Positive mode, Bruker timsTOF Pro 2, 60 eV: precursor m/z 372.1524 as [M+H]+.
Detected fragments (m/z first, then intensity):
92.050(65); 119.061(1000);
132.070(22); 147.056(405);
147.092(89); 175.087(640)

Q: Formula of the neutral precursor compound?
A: C20H19F2N3O2
Q: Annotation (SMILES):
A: c12ccccc1n(CC(=O)N1CCc3c(F)ccc(F)c3C1)c(=O)n2CC
